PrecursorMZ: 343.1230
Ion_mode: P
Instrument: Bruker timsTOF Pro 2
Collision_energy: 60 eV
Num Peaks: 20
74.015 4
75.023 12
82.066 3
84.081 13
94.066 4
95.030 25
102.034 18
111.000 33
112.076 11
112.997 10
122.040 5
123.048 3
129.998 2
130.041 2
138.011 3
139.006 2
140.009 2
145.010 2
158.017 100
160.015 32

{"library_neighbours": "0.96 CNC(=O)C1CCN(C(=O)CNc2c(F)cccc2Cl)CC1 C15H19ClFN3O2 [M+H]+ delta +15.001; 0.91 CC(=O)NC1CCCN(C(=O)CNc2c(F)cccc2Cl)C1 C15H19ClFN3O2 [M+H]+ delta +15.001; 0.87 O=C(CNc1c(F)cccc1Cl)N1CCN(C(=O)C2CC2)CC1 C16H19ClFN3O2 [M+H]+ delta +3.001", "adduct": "[M+H]+", "candidate_formulas": "C16H20ClFN2O3 (+3.1 ppm), C10H15FN10OS (+6.5 ppm), C9H17ClF2N8O2 (+7.7 ppm); 79 CHNOPSFCl formulas within 10 ppm", "formula": "C16H20ClFN2O3", "fragments": "158.017 C7H6ClFN+, 111.000 C6H4Cl+, 102.034 C7H4N+, 95.030 C6H4F+, 84.081 C5H10N+", "diagnostic_ions": "84.081 = tetrahydropyridinium (piperidine type)", "smiles": "CCOC(=O)C1CCN(C(=O)CNc2c(F)cccc2Cl)CC1"}
